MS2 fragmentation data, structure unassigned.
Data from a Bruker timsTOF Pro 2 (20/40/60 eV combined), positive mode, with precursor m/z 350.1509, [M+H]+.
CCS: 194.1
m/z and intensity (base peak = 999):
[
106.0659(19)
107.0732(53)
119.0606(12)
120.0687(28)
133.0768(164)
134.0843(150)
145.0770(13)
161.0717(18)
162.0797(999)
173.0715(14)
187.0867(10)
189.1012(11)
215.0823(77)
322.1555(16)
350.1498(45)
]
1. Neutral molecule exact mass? 349.1426
2. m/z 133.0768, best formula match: C8H9N2+
3. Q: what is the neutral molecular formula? C20H19N3O3
4. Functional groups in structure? lactam; imide; aniline nitrogen; benzene ring
5. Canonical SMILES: Cc1ccc(N2C(=O)CC(Nc3ccc4c(c3)CCC(=O)N4)C2=O)cc1
